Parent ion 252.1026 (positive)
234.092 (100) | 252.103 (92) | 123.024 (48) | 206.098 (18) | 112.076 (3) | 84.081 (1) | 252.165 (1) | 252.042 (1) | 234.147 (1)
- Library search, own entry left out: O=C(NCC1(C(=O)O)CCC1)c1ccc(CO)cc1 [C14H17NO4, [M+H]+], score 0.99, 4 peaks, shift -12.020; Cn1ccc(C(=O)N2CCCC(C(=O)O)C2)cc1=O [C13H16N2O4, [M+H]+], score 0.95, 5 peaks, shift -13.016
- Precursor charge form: [M+H]+
- Elemental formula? C13H14FNO3
- Identify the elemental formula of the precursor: C13H15FNO3+
- Structure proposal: O=C(O)C1CCCN(C(=O)c2ccccc2F)C1
- Which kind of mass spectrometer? Orbitrap ID-X
- Collision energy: 15% (normalized)
